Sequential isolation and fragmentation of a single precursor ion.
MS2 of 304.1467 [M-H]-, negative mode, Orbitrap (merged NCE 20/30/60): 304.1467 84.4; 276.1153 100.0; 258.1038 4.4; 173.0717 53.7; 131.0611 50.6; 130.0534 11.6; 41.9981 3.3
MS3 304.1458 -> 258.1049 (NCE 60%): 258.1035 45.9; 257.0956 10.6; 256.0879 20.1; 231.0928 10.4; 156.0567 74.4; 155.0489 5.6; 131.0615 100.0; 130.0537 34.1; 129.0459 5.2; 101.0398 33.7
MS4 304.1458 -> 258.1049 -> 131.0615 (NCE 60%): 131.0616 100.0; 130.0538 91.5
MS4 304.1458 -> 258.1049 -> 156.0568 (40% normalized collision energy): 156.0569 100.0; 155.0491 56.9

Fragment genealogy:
C19H18N3O- -(C2H6O)-> C17H12N3- -(C9H5N)-> C8H7N2-
C19H18N3O- -(C2H6O)-> C17H12N3- -(C8H6)-> C9H6N3-
formula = C19H19N3O
smiles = Cc1nc2c(C(=O)NC3(c4ccccc4)CCC3)cccc2[nH]1
